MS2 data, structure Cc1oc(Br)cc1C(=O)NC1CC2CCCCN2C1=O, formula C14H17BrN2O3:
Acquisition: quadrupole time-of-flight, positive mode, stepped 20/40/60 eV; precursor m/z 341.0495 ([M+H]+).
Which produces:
110.097 -- 0.03
116.934 -- 0.13
130.950 -- 0.03
138.092 -- 0.33
158.944 -- 0.05
186.940 -- 1.00
323.040 -- 0.35
341.050 -- 0.42
